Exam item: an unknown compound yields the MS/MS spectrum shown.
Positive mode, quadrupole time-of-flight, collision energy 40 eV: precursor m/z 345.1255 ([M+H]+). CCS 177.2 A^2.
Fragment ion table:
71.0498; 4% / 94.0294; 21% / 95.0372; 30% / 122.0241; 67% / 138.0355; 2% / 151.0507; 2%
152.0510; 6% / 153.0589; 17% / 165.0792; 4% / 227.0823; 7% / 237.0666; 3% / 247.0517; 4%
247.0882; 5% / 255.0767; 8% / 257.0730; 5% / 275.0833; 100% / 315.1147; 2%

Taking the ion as [M+H]+, the neutral mass is 345.1255 - 1.0073 = 344.1182 Da.
83 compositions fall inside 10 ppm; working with C18H17FN2O4 (+2.9 ppm; RDBE 11).
Key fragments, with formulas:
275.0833 C14H12FN2O3+, loss of C4H6O
257.0730 C14H10FN2O2+, loss of C4H8O2
255.0767 C14H11N2O3+, loss of C4H7FO
247.0882 C13H12FN2O2+, loss of C5H6O2
247.0517 C12H8FN2O3+, loss of C6H10O
153.0589 C8H8FNO+, loss of C10H10NO3
152.0510 C8H7FNO+, loss of C10H11NO3
122.0241 C6H4NO2+, loss of C12H14FNO2
71.0498 C4H7O+, loss of C14H11FN2O3
Which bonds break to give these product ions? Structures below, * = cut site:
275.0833 *Oc1cc(C(=O)N2CCOc3cccc(F)c32)ccn1
257.0730 *c1cc(C(=O)N2CCOc3cccc(F)c32)ccn1
255.0767 *Oc1cc(C(=O)N2CCOc3cccc(*)c32)ccn1
153.0589 *N1CCOc2cccc(F)c21
All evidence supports C18H17FN2O4 with the connectivity O=C(c1ccnc(OC2CCOC2)c1)N1CCOc2cccc(F)c21.
